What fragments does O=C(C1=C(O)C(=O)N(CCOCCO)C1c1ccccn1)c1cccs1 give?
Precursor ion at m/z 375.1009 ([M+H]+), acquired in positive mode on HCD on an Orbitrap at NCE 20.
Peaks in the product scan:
110.990=9 = C5H3OS+,
155.016=11 = C7H7O2S+,
160.039=13 = C9H6NO2+,
229.061=12 = C12H9N2O3+,
247.072=12 = C12H11N2O4+,
291.098=45 = C14H15N2O5+,
313.065=19 = C16H13N2O3S+,
375.101=100 = C18H19N2O5S+
